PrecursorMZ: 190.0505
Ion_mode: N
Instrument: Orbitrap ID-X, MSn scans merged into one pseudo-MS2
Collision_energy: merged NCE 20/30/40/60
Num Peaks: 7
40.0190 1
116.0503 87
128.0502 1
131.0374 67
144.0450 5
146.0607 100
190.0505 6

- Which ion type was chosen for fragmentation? [M-H]-
- Which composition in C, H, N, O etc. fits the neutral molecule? C10H9NO3
- Label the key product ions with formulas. 146.0607 C9H8NO-; 144.0450 C9H6NO-; 131.0374 C8H5NO-; 116.0503 C8H6N-
- SMILES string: C(C(=O)O)N1C(=O)Cc2ccccc21
- Library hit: 2-(2-oxo-2,3-dihydro-1H-indol-1-yl)acetic acid
